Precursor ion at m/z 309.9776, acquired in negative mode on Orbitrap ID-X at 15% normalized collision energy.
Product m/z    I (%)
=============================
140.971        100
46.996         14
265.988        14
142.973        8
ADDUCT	[M-H]-
FORMULA	C13H10ClNO2S2
GROUPS	carboxylic acid; thioether; benzene ring; pyridine; aryl chloride
SMILES	O=C(O)CSc1cccnc1Sc1ccc(Cl)cc1
